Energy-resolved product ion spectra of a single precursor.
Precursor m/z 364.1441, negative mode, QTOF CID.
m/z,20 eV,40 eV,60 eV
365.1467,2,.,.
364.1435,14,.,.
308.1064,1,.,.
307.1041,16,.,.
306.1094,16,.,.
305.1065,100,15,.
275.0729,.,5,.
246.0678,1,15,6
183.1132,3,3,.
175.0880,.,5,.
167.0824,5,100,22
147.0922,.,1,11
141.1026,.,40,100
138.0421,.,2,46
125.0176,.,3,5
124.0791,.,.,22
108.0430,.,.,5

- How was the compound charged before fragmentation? [M-H]-
- Which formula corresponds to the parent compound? C18H24ClN3O3
- Assigned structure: C(C)(=O)NC(CC(=O)NC1(C(=O)NC)CCCC1)c1ccc(Cl)cc1
